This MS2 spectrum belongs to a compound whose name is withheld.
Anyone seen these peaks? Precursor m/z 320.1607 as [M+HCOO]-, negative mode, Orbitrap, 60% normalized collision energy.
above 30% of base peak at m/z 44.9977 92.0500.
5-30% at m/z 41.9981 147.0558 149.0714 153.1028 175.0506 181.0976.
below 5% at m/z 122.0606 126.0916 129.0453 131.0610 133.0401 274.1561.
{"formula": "C15H21N3O2", "smiles": "Cc1ncccc1C(=O)NCC(=O)NC1CCCCC1"}
